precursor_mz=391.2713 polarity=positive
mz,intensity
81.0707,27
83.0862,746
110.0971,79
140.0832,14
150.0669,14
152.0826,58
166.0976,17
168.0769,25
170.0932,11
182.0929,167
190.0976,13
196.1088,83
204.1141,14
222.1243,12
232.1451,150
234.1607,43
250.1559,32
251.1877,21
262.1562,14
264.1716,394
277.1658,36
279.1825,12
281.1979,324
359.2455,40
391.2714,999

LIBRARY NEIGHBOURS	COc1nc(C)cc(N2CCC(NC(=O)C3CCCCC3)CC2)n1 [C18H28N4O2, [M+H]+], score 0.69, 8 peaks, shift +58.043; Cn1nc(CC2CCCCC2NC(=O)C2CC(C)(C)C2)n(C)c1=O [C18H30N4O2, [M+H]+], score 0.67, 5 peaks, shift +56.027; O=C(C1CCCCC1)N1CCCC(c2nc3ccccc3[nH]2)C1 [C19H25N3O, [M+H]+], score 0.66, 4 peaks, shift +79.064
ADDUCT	[M+H]+
FORMULA	C21H34N4O3
FRAGMENTS	281.1979 C14H25N4O2+; 264.1716 C14H22N3O2+; 232.1451 C13H18N3O+; 196.1088 C9H14N3O2+; 182.0929 C8H12N3O2+; 152.0826 C7H10N3O+; 110.0971 C7H12N+; 83.0862 C6H11+
SMILES	COCc1nc(OC)cc(N2CCC(C(C)NC(=O)C3(C)CCCC3)CC2)n1
INSTRUMENT	Bruker timsTOF Pro 2
COLLISION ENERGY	40 eV
CCS	200.2
